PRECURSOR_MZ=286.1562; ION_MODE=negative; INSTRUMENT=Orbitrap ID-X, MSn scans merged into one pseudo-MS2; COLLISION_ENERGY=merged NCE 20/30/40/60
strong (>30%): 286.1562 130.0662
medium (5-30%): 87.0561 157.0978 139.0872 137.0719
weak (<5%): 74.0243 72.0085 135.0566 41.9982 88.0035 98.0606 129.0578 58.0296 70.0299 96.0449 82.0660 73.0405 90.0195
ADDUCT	[M-H]-
NEUTRAL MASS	287.1634
PRECURSOR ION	C16H20N3O2-
FRAGMENTS	157.0978 C7H13N2O2-; 139.0872 C7H11N2O-; 137.0719 C7H9N2O-; 130.0662 C9H8N-; 87.0561 C3H7N2O-; 41.9982 CNO-
DIAGNOSTIC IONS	41.9982 = cyanate
FORMULA	C16H21N3O2
RDBE	8
GROUPS	amide, alcohol, primary amine, benzene ring, indole, piperidine
SMILES	NC(Cc1c[nH]c2ccccc12)C(=O)N1CCCC(O)C1
